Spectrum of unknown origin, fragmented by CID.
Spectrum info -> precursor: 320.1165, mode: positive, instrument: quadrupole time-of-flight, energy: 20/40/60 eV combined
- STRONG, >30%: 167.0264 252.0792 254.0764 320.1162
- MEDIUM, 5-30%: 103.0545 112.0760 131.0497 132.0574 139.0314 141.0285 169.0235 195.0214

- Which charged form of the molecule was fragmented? [M+H]+
- Formula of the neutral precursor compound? C16H18ClN3O2
- Any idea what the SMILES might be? O=C(NCCCn1ccnc1)C1COc2ccc(Cl)cc2C1
